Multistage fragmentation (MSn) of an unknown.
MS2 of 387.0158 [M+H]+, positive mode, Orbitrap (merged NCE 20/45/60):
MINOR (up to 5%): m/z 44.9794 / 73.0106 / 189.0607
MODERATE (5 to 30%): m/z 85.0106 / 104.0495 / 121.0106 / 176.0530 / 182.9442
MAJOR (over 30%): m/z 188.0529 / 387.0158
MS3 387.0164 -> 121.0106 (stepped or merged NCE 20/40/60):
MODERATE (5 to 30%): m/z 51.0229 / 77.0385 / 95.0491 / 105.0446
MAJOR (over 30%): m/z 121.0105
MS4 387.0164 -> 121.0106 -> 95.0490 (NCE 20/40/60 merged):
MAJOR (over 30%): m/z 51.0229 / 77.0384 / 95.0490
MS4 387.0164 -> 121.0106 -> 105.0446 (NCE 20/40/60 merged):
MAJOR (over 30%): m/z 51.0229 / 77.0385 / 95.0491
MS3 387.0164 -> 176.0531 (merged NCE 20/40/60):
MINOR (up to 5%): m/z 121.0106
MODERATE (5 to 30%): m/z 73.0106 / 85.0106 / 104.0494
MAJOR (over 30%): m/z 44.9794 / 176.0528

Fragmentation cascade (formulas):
C18H16BrN2OS+ -(C8H6BrNO)-> C10H10NS+
- What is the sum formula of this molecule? C18H15BrN2OS
- SMILES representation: Cc1nc(-c2ccccc2)sc1CNC(=O)c1cccc(Br)c1
